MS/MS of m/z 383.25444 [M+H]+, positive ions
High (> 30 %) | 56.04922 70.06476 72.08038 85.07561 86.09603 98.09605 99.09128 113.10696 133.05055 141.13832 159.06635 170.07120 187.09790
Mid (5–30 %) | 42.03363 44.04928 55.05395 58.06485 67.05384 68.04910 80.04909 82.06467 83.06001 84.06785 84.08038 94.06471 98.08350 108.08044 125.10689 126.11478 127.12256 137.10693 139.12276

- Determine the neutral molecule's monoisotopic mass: 382.2481
- Which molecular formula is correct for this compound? C21H30N6O
- Peak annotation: 141.13832 C8H17N2+; 133.05055 C6H5N4+; 70.06476 C4H8N+
- Resolved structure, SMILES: CC(C)N1CCN(CC#CCOC2CCN(c3nccnc3C#N)CC2)CC1
- MS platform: Orbitrap ID-X
- CE: NCE 60%
